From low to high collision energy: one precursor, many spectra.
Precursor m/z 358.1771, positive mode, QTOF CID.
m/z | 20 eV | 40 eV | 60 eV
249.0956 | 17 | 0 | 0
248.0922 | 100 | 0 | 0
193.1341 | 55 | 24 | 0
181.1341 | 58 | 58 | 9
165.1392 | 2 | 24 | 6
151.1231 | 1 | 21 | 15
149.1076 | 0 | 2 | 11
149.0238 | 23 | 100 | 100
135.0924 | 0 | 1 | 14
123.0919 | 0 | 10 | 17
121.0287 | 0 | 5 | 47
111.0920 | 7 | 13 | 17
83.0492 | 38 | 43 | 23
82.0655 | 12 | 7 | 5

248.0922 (C13H14NO4+) rules the low-energy spectrum, and 149.0238 (C8H5O3+) rules the high-energy one.
ADDUCT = [M+H]+
FORMULA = C19H23N3O4
SMILES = Cc1nn(C)c(C)c1C1OCCC1CNC(=O)c1ccc2c(c1)OCO2
NAME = N-{[(2S,3R)-2-(1,3,5-trimethyl-1H-pyrazol-4-yl)oxolan-3-yl]methyl}-1,3-dioxaindane-5-carboxamide
